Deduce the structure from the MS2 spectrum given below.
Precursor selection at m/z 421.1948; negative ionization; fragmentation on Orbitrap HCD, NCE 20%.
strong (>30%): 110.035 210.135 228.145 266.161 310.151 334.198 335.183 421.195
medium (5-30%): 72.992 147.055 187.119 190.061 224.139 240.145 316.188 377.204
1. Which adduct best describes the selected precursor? [M-H]-
2. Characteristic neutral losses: CO2 (carbon dioxide) to 377.204
3. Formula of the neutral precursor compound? C17H26N8O5
4. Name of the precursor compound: Blasticidin S
5. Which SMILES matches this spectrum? CN(CCC(N)CC(=O)NC1C=CC(n2ccc(N)nc2=O)OC1C(=O)O)C(=N)N
6. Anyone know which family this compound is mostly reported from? Streptomycetaceae
